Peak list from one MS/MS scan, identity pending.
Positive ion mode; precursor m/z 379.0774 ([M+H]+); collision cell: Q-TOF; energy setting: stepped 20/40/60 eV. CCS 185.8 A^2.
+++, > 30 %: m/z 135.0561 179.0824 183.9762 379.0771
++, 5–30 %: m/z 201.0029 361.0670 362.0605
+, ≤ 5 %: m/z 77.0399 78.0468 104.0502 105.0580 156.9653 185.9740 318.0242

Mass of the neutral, [M+H]+ basis: 379.0774 - 1.0073 = 378.0701 Da
Elemental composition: C16H19BrN4O2, +2.6 ppm, RDBE 9.
Product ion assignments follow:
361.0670 C16H18BrN4O+, loss of water (H2O)
201.0029 C7H10BrN2+, loss of C9H10N2O2
183.9762 C7H7BrN+, loss of C9H13N3O2
179.0824 C9H11N2O2+, loss of C7H9BrN2
135.0561 C7H7N2O+, loss of C9H13BrN2O
Putative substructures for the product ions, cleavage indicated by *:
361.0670 *C(C)Cc1c(C(=O)NCc2cc(C)c(Br)cn2)n[nH]c1C(*)C
201.0029 *NCc1cc(C)c(Br)cn1
183.9762 *Cc1cc(C)c(Br)cn1
179.0824 *C(=O)c1n[nH]c2c1CC(C)OC2C
Formula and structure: C16H19BrN4O2; Cc1cc(CNC(=O)c2n[nH]c3c2CC(C)OC3C)ncc1Br
